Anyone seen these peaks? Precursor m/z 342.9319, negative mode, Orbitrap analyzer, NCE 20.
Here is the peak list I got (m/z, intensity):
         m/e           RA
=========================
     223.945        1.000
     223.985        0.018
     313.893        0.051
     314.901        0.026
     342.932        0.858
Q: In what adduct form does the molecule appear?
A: [M-H]-
Q: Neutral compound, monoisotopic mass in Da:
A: 343.9401
Q: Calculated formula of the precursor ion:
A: C10H8BrN4OS2-
Q: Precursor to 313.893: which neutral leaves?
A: C2H5
Q: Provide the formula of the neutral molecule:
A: C10H9BrN4OS2
Q: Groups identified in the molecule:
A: amide, thioether, pyridine, aryl bromide
Q: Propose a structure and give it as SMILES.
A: CCSc1nnc(NC(=O)c2cncc(Br)c2)s1
